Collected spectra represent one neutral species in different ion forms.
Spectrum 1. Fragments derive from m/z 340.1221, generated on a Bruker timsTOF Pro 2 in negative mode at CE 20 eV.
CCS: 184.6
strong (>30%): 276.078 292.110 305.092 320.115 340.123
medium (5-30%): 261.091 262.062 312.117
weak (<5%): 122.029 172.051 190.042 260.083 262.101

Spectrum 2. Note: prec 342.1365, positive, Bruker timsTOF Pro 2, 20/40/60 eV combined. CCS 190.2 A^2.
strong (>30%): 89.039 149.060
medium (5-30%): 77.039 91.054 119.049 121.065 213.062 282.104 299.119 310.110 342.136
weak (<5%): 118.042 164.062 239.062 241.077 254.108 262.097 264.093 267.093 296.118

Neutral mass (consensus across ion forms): 341.1294 from 340.1221 as [M-H]-, 341.1292 from 342.1365 as [M+H]+
{"formula": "C17H16FN5O2", "fragments": "from the [M+H]+ precursor, 149.060 C9H9O2+; 121.065 C8H9O+; 119.049 C8H7O+; 91.054 C7H7+; 89.039 C7H5+", "smiles": "COCc1cccc(C(=O)Nc2cc(-n3nnnc3C)ccc2F)c1", "name": "N-[2-fluoro-5-(5-methyl-1H-1,2,3,4-tetrazol-1-yl)phenyl]-3-(methoxymethyl)benzamide"}
